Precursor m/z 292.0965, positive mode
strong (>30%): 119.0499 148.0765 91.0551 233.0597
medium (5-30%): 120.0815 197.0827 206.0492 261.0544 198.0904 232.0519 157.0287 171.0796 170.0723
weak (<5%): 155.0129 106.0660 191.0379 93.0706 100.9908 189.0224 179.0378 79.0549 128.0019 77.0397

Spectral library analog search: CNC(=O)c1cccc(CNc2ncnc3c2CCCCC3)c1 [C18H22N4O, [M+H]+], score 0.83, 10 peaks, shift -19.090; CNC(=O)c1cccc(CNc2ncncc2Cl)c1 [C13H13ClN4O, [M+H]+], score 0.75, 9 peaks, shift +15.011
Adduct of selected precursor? [M+H]+
Deduce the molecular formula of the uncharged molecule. C13H14ClN5O
Fragment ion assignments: 148.0765 C9H10NO+; 119.0499 C8H7O+; 91.0551 C7H7+
Fingerprint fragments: 91.0551 = benzyl/tropylium
Deduced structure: CNC(=O)c1cccc(CNc2ncnc(N)c2Cl)c1
Which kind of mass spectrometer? Bruker timsTOF Pro 2
Collision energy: 40 eV
Collision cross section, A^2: 166.1
